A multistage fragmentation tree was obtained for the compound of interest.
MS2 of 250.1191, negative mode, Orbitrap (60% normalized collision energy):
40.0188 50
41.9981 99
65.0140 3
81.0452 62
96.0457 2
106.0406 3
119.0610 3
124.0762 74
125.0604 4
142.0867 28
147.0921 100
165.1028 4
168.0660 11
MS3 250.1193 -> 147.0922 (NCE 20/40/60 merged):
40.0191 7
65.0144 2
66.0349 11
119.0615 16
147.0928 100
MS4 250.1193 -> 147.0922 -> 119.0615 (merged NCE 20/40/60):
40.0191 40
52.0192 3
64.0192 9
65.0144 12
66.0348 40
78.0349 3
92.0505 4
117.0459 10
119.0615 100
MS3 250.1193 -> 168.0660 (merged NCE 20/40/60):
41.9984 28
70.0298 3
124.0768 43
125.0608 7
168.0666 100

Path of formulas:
C12H16N3O3- -(C4H6N2)-> C8H10NO3-
Which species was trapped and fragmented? [M-H]-
Which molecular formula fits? C12H17N3O3
SMILES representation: Cc1cc(C(=O)NC2CCC(C(=O)O)CC2)n[nH]1
